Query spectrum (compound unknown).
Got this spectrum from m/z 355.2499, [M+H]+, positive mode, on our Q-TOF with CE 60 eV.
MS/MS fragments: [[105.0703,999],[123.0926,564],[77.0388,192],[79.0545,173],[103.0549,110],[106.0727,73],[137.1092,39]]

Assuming [M+H]+, what neutral mass results? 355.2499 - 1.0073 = 354.2426 Da.
Accurate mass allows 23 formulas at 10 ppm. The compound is C21H30N4O (+1.9 ppm, 9 rings plus double bonds).
Breaking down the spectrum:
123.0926 C7H11N2+, loss of C14H20N2O
105.0703 C8H9+, loss of C13H22N4O
103.0549 C8H7+, loss of C13H24N4O
79.0545 C6H7+, loss of C15H24N4O
77.0388 C6H5+, loss of C15H26N4O; phenyl
Substructure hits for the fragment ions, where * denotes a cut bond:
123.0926 *Cc1c(C)nn(C)c1C
105.0703 *Cc1ccccc1C
103.0549 *Cc1ccccc1C
79.0545 *c1ccccc1*
Conclusion: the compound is Cc1ccccc1CN1CCN(C(=O)CCc2c(C)nn(C)c2C)CC1, formula C21H30N4O.
